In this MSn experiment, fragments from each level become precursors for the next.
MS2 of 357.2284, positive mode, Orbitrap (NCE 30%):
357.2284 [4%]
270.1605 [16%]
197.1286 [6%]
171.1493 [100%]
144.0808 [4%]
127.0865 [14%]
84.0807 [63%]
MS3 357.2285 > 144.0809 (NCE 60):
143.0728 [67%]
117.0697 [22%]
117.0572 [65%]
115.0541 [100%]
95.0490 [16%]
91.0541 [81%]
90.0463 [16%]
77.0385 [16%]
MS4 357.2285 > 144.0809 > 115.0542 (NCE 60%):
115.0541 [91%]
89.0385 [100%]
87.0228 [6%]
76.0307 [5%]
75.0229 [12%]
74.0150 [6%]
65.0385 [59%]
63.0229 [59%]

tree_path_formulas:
C20H29N4O2+ -(C10H19N3O2)-> C10H10N+ -(CH3N)-> C9H7+
{"adduct": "[M+H]+", "formula": "C20H28N4O2", "smiles": "O=C(NCCc1c[nH]c2ccccc12)N1CCCC1CN1CCOCC1"}
